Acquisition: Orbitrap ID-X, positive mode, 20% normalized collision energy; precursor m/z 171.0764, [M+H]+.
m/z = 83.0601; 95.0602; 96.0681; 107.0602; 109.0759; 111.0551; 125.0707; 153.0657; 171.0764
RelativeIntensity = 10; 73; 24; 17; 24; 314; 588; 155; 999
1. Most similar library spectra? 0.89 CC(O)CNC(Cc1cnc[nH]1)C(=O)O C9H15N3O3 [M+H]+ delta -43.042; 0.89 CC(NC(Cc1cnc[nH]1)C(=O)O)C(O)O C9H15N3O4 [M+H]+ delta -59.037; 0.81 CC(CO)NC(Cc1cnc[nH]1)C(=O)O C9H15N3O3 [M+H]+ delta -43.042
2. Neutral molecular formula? C7H10N2O3
3. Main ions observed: 153.0657 C7H9N2O2+; 125.0707 C6H9N2O+; 111.0551 C5H7N2O+
4. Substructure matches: carboxylic acid; alcohol; pyrazole
5. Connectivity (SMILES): Cn1cc(CC(O)C(=O)O)cn1
